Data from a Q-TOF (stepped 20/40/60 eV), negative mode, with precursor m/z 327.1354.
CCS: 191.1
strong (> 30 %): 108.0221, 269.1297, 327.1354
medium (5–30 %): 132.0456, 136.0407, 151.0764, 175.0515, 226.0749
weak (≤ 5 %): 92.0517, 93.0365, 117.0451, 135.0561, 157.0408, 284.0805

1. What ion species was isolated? [M-H]-
2. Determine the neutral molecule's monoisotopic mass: 328.1423
3. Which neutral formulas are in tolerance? C18H20N2O4 (+1.1 ppm), C11H26ClN4O3P (-1.3 ppm), C14H27F2O2PS (-3.3 ppm), C13H18F2N6O2 (-9.9 ppm); 52 CHNOPSFCl formulas within 10 ppm
4. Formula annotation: C18H20N2O4
5. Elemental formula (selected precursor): C18H19N2O4-
6. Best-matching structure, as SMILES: CCCOc1ccc(OCC(=O)Nc2ccc(C(N)=O)cc2)cc1
